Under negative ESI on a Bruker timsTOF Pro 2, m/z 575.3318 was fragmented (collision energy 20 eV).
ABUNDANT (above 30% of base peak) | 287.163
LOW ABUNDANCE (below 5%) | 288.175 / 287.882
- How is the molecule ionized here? [2M-H]-
- Best-fit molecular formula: C14H20N6O
- Ring/double-bond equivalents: 8
